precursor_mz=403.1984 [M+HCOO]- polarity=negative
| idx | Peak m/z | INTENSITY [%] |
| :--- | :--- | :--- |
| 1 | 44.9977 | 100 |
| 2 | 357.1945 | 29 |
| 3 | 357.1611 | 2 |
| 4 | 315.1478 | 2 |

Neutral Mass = 358.2005
Candidate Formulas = C19H34O2S2 (+0.5 ppm), C19H26N4O3 (-0.8 ppm), C13H27N8O2P (+2.1 ppm), C12H23FN10O2 (+3.5 ppm), C13H32Cl2N6O (-3.5 ppm); 23 CHNOPSFCl formulas within 5 ppm
Formula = C19H26N4O3
Fragments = 357.1945 C19H25N4O3-
Neutral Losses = CH2O2 (formic acid from the adduct) to 357.1945
Rdbe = 9
Smiles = CC(CNC(=O)c1ccc2c(c1)NC(=O)CCN2C)N1CCCCC1=O
Name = 1-methyl-4-oxo-N-[2-(2-oxopiperidin-1-yl)propyl]-2,3,4,5-tetrahydro-1H-1,5-benzodiazepine-7-carboxamide
Instrument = Orbitrap ID-X
Collision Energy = NCE 20%
